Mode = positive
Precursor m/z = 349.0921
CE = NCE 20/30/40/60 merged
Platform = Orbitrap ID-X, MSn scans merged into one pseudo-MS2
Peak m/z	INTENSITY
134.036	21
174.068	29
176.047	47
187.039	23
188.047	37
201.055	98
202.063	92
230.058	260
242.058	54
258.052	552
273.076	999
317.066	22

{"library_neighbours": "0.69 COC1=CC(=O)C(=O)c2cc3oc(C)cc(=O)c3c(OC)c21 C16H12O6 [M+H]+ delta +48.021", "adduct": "[M+H]+", "neutral_mass": "348.0845", "formula": "C17H16O8", "precursor_ion": "C17H17O8+", "fragments": "273.076 C15H13O5+, 258.052 C14H10O5+, 242.058 C14H10O4+, 230.058 C13H10O4+", "class": "Benzenoids > Benzene and substituted derivatives > Diphenylethers", "smiles": "COC(=O)c1c(O)cc(C)cc1Oc1c(OC)cc(O)cc1C(=O)O"}
